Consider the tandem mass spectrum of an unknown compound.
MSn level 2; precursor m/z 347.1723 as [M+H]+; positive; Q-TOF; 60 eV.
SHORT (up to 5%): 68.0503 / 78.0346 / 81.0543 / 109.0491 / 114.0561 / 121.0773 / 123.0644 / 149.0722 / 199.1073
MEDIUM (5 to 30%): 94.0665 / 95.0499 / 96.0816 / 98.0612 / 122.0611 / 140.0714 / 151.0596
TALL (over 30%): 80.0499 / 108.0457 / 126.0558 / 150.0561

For [M+H]+ the neutral molecule weighs 347.1723 - 1.0073 = 346.1650.
54 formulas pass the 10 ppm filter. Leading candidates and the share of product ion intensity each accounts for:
C14H23FN4O5 -0.6 ppm, 99%
C10H22N10O2S +0.7 ppm, 99%
C17H22N4O4 +2.7 ppm, 99%
Result: C17H22N4O4 (+2.7 ppm, RDBE 9). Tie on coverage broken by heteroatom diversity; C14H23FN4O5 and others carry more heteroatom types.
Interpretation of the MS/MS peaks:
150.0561 C8H8NO2+, loss of C9H15N3O2
140.0714 C7H10NO2+, loss of C10H13N3O2
126.0558 C6H8NO2+, loss of C11H15N3O2
122.0611 C7H8NO+, loss of C10H15N3O3
108.0457 C6H6NO+, loss of C11H17N3O3
98.0612 C5H8NO+, loss of C12H15N3O3
96.0816 C6H10N+, loss of C11H13N3O4
94.0665 C6H8N+, loss of C11H15N3O4
80.0499 C5H6N+, loss of C12H17N3O4
Fragments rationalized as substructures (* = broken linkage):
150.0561 *C(=O)c1nc(C2CC2)oc1C
126.0558 *CC(CC(*)=O)C(=O)NC
122.0611 *c1nc(C2CC2)oc1C
108.0457 *c1nc(C2CC2)oc1*
Which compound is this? 1-[1-(2-cyclopropyl-5-methyl-1,3-oxazole-4-carbonyl)azetidin-3-yl]-N-methyl-5-oxopyrrolidine-3-carboxamide, C17H22N4O4, SMILES CNC(=O)C1CC(=O)N(C2CN(C(=O)c3nc(C4CC4)oc3C)C2)C1.
